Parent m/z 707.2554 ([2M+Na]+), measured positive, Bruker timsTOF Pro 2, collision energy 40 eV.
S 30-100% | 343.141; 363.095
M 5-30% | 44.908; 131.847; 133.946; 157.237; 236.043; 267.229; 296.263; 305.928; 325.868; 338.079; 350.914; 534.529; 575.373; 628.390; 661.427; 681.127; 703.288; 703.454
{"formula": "C17H18N4O4", "smiles": "Cc1nc2ccc(C(=O)NC3COCC3Oc3cnn(C)c3)cc2o1"}
